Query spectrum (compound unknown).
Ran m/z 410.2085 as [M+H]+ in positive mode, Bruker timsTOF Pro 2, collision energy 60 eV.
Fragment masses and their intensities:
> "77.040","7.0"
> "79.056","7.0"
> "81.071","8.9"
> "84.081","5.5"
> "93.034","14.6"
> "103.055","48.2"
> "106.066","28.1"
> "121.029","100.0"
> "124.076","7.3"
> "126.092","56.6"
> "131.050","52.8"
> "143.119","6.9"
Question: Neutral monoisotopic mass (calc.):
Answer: 409.2002
Question: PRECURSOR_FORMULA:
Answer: C23H28N3O4+
Question: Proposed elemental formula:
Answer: C23H27N3O4
Question: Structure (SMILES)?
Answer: NC(=O)CC1CCCN(C(=O)CC(NC(=O)c2ccc(O)cc2)c2ccccc2)C1
